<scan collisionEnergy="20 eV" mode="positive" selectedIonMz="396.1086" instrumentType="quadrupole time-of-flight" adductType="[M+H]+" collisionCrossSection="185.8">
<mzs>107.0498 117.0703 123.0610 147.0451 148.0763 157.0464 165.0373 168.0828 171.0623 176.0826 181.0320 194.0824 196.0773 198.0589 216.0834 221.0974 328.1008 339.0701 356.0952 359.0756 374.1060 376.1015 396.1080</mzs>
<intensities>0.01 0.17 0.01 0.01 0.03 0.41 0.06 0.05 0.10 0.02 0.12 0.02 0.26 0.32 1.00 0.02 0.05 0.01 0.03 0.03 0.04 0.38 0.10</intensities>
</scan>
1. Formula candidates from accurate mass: C13H19ClFN5O6 (+1.4 ppm), C19H19F2NO4S (+2.6 ppm), C19H22FNO3S2 (-3.0 ppm), C19H23Cl2N3S (+5.9 ppm); 165 CHNOPSFCl formulas within 10 ppm
2. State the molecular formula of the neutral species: C19H19F2NO4S
3. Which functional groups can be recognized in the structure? amide, sulfone, benzene ring
4. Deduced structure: O=C(CCc1ccc(OC(F)F)cc1)NC1CS(=O)(=O)Cc2ccccc21
